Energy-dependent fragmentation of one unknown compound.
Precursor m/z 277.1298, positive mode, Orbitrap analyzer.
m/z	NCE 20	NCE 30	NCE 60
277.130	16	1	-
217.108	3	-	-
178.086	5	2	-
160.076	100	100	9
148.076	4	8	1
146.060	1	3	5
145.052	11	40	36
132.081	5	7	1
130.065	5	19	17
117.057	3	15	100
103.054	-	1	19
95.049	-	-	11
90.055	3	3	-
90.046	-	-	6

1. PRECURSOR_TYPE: [M+H]+
2. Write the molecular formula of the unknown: C13H16N4O3
3. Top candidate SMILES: c1cc(OC)cc(-n2cc(CNC(=O)COC)nn2)c1
